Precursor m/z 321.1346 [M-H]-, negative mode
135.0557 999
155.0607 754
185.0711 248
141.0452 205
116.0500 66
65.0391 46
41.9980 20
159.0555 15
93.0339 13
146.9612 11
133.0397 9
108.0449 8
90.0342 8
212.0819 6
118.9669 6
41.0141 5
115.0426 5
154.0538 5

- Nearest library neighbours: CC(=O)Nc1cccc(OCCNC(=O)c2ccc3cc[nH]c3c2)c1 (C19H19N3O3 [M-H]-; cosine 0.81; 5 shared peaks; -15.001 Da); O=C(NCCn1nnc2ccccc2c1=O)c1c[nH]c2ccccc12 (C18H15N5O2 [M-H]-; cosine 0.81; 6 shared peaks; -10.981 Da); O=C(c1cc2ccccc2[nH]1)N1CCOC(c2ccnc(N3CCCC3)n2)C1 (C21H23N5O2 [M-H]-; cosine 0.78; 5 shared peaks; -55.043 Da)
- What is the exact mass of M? 322.1430
- Formulas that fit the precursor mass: C18H26OS2 (-2.0 ppm), C18H18N4O2 (-3.4 ppm), C9H20FN8O2P (-3.8 ppm), C10H20ClFN8O (-4.3 ppm); 21 CHNOPSFCl formulas within 5 ppm
- Which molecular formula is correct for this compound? C18H18N4O2
- Fragment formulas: 185.0711 C11H9N2O-, 155.0607 C10H7N2-, 135.0557 C7H7N2O-
- For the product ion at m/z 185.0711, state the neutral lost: C7H8N2O
- Report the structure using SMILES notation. O=C(NCCn1cnc(C2CC2)cc1=O)c1ccc2cc[nH]c2c1
- Instrument: Orbitrap ID-X
- Collision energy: NCE 60
